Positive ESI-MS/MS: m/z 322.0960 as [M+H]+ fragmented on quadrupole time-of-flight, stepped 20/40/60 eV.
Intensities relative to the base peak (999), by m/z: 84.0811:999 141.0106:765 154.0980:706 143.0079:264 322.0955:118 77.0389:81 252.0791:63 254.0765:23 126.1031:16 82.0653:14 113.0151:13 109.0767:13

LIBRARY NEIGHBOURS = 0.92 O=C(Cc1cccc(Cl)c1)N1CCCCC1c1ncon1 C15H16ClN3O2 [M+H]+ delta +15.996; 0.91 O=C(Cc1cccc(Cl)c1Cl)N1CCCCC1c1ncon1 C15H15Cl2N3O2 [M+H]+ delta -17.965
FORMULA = C15H16ClN3O3
FRAGMENTS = 252.0791 C13H15ClNO2+; 154.0980 C7H12N3O+; 141.0106 C7H6ClO+; 84.0811 C5H10N+; 77.0389 C6H5+
SMILES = O=C(Cc1ccc(O)cc1Cl)N1CCCCC1c1ncon1
NAME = 2-(2-chloro-4-hydroxyphenyl)-1-[2-(1,2,4-oxadiazol-3-yl)piperidin-1-yl]ethan-1-one
